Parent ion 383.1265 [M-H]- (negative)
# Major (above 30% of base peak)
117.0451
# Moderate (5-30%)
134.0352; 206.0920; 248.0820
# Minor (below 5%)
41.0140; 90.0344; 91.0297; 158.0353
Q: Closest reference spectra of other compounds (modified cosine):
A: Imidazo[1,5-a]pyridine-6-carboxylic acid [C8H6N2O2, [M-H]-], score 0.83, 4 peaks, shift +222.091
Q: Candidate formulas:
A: C21H16N6O2 (+0.8 ppm), C13H26ClFN6S2 (+1.3 ppm), C13H26ClN4O5P (+2.2 ppm); 66 CHNOPSFCl formulas within 5 ppm
Q: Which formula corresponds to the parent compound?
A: C21H16N6O2
Q: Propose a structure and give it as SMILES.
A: O=C(Nc1cccc(Cn2nc3ccccn3c2=O)c1)c1ccc2cncn2c1
Q: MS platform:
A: Orbitrap ID-X
Q: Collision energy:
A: 60% (normalized)
